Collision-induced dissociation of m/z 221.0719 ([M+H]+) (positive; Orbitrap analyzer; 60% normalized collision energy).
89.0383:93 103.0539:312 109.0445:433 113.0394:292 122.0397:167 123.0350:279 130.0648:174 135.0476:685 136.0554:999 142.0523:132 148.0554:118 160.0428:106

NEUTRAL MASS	220.0648
FORMULA	C11H9FN2O2
PRECURSOR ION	C11H10FN2O2+
FRAGMENTS	160.0428 C9H5FN2+; 142.0523 C9H6N2+; 109.0445 C7H6F+
DIAGNOSTIC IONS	109.0445 = fluorobenzyl
RDBE	8
SMILES	c1cccc(-n2ncc(C(=O)O)c2C)c1F
